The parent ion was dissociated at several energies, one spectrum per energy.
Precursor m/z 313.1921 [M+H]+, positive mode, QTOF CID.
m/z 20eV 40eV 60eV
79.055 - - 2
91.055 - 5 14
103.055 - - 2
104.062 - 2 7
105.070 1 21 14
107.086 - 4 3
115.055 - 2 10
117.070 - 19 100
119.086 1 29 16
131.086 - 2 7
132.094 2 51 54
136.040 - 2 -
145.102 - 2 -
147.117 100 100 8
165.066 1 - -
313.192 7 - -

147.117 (C11H15+) is most intense at low collision energy but is overtaken by 117.070 (C9H9+) at high collision energy.
1. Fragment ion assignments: 147.117 C11H15+; 132.094 C10H12+; 119.086 C9H11+; 117.070 C9H9+; 105.070 C8H9+; 91.055 C7H7+
2. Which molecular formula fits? C19H24N2O2
3. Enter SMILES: Cc1cc(=O)c(C(=O)N(C)Cc2ccc(C(C)(C)C)cc2)c[nH]1
